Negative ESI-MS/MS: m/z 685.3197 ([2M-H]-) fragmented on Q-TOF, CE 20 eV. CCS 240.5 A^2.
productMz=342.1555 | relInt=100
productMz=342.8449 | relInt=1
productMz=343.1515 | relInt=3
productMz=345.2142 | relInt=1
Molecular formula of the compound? C15H20F3N5O.
